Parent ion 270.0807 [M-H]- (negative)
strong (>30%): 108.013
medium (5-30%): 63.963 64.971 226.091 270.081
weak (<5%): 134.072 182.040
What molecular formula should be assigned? C12H17NO4S. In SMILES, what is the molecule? CC(C)c1ccc(C(=O)O)cc1S(=O)(=O)N(C)C. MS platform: Bruker timsTOF Pro 2. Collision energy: stepped 20/40/60 eV. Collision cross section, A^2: 164.9.
